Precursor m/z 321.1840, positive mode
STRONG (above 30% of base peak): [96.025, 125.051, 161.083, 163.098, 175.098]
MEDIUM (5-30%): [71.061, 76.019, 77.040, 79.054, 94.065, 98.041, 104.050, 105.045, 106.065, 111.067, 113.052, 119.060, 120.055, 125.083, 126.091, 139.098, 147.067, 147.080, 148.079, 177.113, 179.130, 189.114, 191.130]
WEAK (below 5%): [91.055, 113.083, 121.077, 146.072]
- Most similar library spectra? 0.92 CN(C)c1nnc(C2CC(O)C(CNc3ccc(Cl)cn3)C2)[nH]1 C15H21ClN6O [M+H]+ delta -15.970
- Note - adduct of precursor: [M+H]+
- Write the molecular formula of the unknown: C15H21FN6O
- Fragment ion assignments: 163.098 C8H11N4+; 125.051 C6H6FN2+; 120.055 C6H6N3+; 98.041 C5H5FN+; 96.025 C5H3FN+
- List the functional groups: alcohol; pyridine; aryl fluoride
- Structure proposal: CN(C)c1nnc(C2CC(O)C(CNc3ccc(F)cn3)C2)[nH]1
- MS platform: Bruker timsTOF Pro 2
- CE: 60 eV
- CCS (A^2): 178.2
